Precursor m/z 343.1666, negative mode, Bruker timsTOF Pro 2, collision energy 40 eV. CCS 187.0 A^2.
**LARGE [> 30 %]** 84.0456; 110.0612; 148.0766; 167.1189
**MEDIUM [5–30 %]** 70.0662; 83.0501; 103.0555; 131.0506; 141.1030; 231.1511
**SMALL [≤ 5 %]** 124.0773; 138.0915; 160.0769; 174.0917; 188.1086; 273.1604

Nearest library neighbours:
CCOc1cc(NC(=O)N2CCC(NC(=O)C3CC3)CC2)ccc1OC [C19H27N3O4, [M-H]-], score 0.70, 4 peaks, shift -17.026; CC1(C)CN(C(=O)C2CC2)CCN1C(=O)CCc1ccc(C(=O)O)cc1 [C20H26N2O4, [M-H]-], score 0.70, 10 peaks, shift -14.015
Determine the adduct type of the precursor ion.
[M-H]-
Assigned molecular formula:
C19H24N2O4
Which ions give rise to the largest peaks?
167.1189 C9H15N2O-, 148.0766 C9H10NO-, 141.1030 C7H13N2O-, 131.0506 C9H7O-, 110.0612 C6H8NO-, 84.0456 C4H6NO-, 83.0501 C5H7O-, 70.0662 C4H8N-
Can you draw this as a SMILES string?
O=C(CCc1ccccc1)N1CCCN(C(=O)C2(C(=O)O)CC2)CC1
